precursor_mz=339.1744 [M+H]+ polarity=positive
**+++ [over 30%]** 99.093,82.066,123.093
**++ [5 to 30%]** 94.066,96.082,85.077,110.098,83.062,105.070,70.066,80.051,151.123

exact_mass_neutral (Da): 338.1664
Neutral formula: C17H26N2O3S
Calc. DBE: 6
Molecule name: 1-{[4-(2,4-dimethylbenzenesulfonyl)piperazin-1-yl]methyl}cyclobutan-1-ol
Q: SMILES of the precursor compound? Cc1ccc(S(=O)(=O)N2CCN(CC3(O)CCC3)CC2)c(C)c1
MS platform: Bruker timsTOF Pro 2
CE: 60 eV
Collision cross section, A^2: 181.4
